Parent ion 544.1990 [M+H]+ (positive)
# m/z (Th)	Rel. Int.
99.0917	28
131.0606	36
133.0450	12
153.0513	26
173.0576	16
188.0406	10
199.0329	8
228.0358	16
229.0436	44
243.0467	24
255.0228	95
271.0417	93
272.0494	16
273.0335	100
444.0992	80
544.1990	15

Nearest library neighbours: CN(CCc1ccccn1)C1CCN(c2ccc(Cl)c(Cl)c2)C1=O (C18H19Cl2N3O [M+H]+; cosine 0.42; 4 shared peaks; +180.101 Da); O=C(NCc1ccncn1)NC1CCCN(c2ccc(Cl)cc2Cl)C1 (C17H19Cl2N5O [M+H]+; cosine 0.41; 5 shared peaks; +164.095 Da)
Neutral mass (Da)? 543.1916
Which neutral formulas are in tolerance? C27H28F3N5O2S (+0.3 ppm), C20H32ClF2N5O8 (+1.8 ppm), C26H33ClF3N3O2S (-3.1 ppm); 227 CHNOPSFCl formulas within 5 ppm
Anyone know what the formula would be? C27H28F3N5O2S
Interpreted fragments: 444.0992 C22H17F3N3O2S+, 255.0228 C13H7N2O2S+, 131.0606 C8H7N2+
Which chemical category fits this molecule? Benzenoids > Benzene and substituted derivatives > Trifluoromethylbenzenes
What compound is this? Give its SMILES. CC(Oc1cc(-n2cnc3ccc(CN4CCN(C)CC4)cc32)sc1C(N)=O)c1ccccc1C(F)(F)F
Instrument: Orbitrap ID-X
Energy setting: NCE 20/30/60 merged
